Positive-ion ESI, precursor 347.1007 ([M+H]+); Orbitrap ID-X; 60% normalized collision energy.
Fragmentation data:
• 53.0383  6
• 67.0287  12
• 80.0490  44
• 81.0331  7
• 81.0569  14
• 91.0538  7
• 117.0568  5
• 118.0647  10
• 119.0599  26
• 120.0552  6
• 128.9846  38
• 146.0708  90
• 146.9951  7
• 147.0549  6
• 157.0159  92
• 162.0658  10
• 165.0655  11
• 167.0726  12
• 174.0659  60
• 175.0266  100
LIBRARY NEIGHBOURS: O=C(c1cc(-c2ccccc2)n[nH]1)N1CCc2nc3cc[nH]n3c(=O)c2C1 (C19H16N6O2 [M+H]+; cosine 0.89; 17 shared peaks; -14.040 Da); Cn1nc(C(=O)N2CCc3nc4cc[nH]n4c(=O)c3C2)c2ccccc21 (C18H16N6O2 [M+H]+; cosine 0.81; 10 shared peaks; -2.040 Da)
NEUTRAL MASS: 346.0945
FORMULA: C15H15ClN6O2
PRECURSOR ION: C15H16ClN6O2+
FRAGMENTS: 174.0659 C9H8N3O+, 157.0159 C6H6ClN2O+, 146.0708 C8H8N3+, 128.9846 C4H2ClN2O+, 80.0490 C5H6N+
SMILES: c12nc3cc[nH]n3c(=O)c1CN(C(=O)c1nn(CC)cc1Cl)CC2
